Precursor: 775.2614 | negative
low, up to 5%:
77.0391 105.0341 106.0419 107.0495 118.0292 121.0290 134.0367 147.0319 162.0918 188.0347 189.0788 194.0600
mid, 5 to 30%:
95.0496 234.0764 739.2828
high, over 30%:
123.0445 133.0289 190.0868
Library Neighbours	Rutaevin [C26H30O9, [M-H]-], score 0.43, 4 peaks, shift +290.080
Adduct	[M+Cl]-
Formula	C37H48N4O8S2
Fragments	739.2828 C37H47N4O8S2-, 190.0868 C11H12NO2-, 162.0918 C10H12NO-, 118.0292 C7H4NO-, 95.0496 C6H7O-
Class	Amino acids, peptides, and analogues
Smiles	CCCCC1(CCCC)CN(c2ccccc2)c2cc(SC)c(OCC(=O)NC(C(=O)NC(CC)C(=O)O)c3ccc(O)cc3)cc2S(=O)(=O)N1
Name	Odevixibat
Instrument	Orbitrap ID-X
Collision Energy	merged NCE 15/20/60
